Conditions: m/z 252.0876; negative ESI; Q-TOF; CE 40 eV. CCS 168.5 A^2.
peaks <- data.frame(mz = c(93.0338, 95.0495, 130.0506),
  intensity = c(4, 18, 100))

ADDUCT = [M-H]-
FORMULA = C12H15NO5
SMILES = O=C(O)C1CN(C(=O)CCc2ccco2)CCO1
